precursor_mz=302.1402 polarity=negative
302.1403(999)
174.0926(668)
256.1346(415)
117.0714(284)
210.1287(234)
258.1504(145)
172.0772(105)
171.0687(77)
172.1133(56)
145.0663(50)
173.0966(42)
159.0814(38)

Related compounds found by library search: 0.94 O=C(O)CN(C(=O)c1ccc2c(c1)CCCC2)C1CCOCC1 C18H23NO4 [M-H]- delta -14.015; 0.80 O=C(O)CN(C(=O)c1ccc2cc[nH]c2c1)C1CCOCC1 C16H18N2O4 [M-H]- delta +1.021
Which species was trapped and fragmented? [M-H]-
Identify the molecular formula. C17H21NO4
Formula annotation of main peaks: 256.1346 C16H18NO2-, 174.0926 C11H12NO-, 117.0714 C9H9-
What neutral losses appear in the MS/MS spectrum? CH2O2 (formic acid (or H2O + CO)) to 256.1346
Identify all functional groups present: carboxylic acid; amide; benzene ring
Which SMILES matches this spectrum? O=C(O)CN(C(=O)c1ccc2c(c1)CCC2)C1CCOCC1
What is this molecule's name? 2-[1-(2,3-dihydro-1H-inden-5-yl)-N-(oxan-4-yl)formamido]acetic acid
Which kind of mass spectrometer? Bruker timsTOF Pro 2
Collision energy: 20/40/60 eV combined
CCS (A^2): 180.7
